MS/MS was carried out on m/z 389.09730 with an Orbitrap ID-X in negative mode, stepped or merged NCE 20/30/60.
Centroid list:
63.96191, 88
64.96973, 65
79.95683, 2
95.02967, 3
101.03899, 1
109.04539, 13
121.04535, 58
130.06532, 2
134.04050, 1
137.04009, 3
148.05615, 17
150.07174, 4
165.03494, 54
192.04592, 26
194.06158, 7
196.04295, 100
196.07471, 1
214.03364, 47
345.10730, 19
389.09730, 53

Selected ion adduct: [M-H]-. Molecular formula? C19H19FN2O4S. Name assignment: 6-fluoro-2-(1,2,3,4-tetrahydroisoquinoline-2-sulfonyl)-1,2,3,4-tetrahydroisoquinoline-8-carboxylic acid. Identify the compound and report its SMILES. O=C(O)c1cc(F)cc2c1CN(S(=O)(=O)N1CCc3ccccc3C1)CC2.
